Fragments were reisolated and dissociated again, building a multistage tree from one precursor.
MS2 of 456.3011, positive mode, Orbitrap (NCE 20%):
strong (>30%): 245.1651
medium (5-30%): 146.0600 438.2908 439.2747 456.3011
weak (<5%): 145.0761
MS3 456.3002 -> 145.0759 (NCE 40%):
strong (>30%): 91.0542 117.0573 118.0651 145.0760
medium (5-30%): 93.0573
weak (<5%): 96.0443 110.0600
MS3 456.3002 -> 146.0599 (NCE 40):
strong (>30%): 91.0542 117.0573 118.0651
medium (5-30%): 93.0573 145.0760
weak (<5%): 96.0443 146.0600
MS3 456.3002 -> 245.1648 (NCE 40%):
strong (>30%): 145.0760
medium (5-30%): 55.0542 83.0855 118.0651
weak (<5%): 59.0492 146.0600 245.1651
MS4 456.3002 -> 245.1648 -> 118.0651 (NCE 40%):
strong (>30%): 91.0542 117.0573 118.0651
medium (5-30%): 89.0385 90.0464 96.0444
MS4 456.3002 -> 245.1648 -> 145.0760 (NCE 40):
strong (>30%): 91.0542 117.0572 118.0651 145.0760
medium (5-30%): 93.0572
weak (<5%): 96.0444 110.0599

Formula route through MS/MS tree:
C30H38N3O+ -(C21H29NO)-> C9H9N2+
C30H38N3O+ -(C21H30N2)-> C9H8NO+
C30H38N3O+ -(C15H17N)-> C15H21N2O+ -(C7H13NO)-> C8H8N+
C30H38N3O+ -(C15H17N)-> C15H21N2O+ -(C6H12O)-> C9H9N2+
Ionized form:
[M+H]+
Suggest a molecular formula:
C30H37N3O
Structure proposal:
CCCc1ccc(-c2ccc(N(CC(N)C(C)CC)C(=O)C3CC3c3ccccn3)cc2)cc1
What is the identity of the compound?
(1R,2R)-2-PCCA
